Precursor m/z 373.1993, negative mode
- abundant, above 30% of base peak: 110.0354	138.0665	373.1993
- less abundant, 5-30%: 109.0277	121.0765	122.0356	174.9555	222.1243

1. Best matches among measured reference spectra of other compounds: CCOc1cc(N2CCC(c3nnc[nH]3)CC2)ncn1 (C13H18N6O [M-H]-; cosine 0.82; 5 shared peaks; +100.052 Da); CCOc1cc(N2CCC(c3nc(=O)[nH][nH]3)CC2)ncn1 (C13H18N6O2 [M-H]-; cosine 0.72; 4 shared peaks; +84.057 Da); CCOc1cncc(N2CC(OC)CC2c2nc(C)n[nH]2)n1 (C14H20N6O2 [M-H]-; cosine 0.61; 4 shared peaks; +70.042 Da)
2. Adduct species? [M-H]-
3. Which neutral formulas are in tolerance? C18H26N6O3 (-0.2 ppm), C14H31FN2O8 (+0.4 ppm), C18H34N2O2S2 (+1.1 ppm), C12H32Cl2N8O (-2.8 ppm); 27 CHNOPSFCl formulas within 5 ppm
4. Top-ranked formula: C18H26N6O3
5. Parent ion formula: C18H25N6O3-
6. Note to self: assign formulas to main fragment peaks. 222.1243 C11H16N3O2-; 122.0356 C5H4N3O-; 121.0765 C7H9N2-; 110.0354 C4H4N3O-
7. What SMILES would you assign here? CCOc1cc(NCC2CC(=O)N(CCOC)C2c2cnn(C)c2)ncn1
8. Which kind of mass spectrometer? Orbitrap ID-X
9. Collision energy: NCE 20/30/60 merged
